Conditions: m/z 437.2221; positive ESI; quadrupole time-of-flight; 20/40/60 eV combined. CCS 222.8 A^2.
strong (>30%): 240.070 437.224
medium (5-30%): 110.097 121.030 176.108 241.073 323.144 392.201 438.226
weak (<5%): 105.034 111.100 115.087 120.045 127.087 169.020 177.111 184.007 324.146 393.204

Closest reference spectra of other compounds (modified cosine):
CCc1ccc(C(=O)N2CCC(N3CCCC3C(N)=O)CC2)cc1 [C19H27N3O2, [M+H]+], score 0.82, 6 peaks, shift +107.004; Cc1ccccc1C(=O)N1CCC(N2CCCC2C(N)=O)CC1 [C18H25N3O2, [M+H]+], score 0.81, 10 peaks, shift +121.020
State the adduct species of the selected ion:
[M+H]+
Possible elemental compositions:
C21H32N4O4S (+0.9 ppm), C18H33FN4O5S (-1.7 ppm), C19H37N2O5PS (-2.9 ppm), C34H28 (-9.8 ppm); 129 CHNOPSFCl formulas within 10 ppm
What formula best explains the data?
C21H32N4O4S
Structurally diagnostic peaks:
105.034 = benzoyl
Compound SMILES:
c1cc(C(=O)N2CCC(N3CCCC3C(N)=O)CC2)ccc1S(=O)(=O)NCC(C)C
